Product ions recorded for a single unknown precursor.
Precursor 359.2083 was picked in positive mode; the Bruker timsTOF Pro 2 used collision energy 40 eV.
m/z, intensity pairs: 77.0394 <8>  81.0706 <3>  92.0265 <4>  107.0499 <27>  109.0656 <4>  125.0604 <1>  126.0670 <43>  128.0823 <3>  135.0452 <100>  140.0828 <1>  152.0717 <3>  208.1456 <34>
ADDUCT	[M+H]+
FORMULA	C19H26N4O3
SMILES	COc1cccc(C(=O)NC2CCCCC2Cc2nn(C)c(=O)n2C)c1
